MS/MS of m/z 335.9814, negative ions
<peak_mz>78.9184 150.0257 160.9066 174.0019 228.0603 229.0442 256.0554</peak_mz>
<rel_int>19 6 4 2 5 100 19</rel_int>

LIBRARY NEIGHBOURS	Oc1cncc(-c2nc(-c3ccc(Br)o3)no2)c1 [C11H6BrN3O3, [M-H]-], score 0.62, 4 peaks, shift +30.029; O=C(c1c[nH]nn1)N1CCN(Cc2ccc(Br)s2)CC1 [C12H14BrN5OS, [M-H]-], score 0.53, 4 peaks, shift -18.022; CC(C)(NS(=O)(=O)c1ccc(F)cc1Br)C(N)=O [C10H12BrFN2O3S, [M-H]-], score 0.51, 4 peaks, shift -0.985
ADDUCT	[M-H]-
FORMULA	C13H12BrN3OS
DIAGNOSTIC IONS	78.9184 = bromide
SMILES	CCC(=NNC(=O)c1cccnc1)c1ccc(Br)s1
INSTRUMENT	Orbitrap ID-X
COLLISION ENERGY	30% (normalized)
